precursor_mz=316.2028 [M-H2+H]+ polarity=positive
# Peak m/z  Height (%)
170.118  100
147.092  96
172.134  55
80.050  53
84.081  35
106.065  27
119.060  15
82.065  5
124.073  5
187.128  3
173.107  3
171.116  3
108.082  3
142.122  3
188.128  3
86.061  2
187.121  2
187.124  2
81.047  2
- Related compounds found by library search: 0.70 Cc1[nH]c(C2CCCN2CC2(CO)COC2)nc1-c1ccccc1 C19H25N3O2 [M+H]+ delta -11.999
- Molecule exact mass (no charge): 317.2103
- Molecular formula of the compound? C18H27N3O2
- Annotate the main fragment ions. 172.134 C9H18NO2+, 170.118 C9H16NO2+, 147.092 C9H11N2+, 119.060 C7H7N2+, 106.065 C7H8N+, 84.081 C5H10N+, 82.065 C5H8N+, 80.050 C5H6N+
- In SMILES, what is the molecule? CCOCC(O)CN1CCCC1c1nc2ccccc2n1CC
- Can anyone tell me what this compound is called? 1-ethoxy-3-[2-(1-ethyl-1H-1,3-benzodiazol-2-yl)pyrrolidin-1-yl]propan-2-ol
- Which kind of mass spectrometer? Bruker timsTOF Pro 2
- Which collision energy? 40 eV
- CCS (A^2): 174.3
